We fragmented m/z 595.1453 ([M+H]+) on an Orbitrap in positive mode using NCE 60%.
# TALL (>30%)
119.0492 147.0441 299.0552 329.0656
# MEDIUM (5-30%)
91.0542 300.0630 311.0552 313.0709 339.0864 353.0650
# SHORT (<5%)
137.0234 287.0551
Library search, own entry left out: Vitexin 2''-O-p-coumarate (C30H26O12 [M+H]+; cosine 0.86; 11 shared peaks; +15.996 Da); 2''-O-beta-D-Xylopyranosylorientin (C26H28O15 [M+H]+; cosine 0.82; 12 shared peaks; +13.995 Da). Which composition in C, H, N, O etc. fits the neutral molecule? C30H26O13. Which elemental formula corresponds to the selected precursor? C30H27O13+. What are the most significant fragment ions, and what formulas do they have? 329.0656 C17H13O7+, 313.0709 C17H13O6+, 311.0552 C17H11O6+, 300.0630 C16H12O6+, 299.0552 C16H11O6+, 147.0441 C9H7O2+, 119.0492 C8H7O+, 91.0542 C7H7+. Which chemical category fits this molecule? Phenylpropanoids and polyketides > Flavonoids. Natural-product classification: Shikimates and Phenylpropanoids / Flavonoids / Flavones. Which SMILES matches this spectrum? O=C(C=Cc1ccc(O)cc1)OC1C(c2c(O)cc(O)c3c(=O)cc(-c4ccc(O)c(O)c4)oc23)OC(CO)C(O)C1O. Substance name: Orientin-2''-O-p-trans-coumarate.
